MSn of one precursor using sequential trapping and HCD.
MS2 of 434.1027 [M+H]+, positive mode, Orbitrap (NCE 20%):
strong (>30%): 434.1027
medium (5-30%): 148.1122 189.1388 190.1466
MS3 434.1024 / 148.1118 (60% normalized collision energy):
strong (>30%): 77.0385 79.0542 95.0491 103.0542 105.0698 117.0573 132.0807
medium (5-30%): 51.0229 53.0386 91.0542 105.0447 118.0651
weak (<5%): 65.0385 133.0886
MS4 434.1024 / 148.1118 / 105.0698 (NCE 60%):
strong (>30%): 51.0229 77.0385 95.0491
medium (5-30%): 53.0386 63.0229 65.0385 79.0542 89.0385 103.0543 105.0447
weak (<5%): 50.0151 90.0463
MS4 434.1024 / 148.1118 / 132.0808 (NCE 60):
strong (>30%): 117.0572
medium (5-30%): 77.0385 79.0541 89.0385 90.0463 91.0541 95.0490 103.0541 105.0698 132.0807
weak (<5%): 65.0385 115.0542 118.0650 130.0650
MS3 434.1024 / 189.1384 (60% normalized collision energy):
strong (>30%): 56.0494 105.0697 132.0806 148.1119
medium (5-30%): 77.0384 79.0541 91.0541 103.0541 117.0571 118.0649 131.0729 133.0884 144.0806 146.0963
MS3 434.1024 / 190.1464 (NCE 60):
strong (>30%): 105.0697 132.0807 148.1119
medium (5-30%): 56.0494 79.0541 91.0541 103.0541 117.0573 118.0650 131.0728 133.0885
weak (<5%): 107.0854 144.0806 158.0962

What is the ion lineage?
C20H24N3O2S3+, minus C10H10N2O2S3 gives C10H14N+, minus C2H5N gives C8H9+
C20H24N3O2S3+, minus C10H10N2O2S3 gives C10H14N+, minus CH4 gives C9H10N+
C20H24N3O2S3+, minus C8H7NO2S3 gives C12H17N2+
C20H24N3O2S3+, minus C8H6NO2S3 gives C12H18N2+
FORMULA	C20H23N3O2S3
SMILES	Cc1csc(-c2csc(S(=O)(=O)N3CCN(c4cccc(C)c4C)CC3)c2)n1
NAME	1-(2,3-DIMETHYLPHENYL)-4-{[4-(4-METHYL-1,3-THIAZOL-2-YL)THIOPHEN-2-YL]SULFONYL}PIPERAZINE
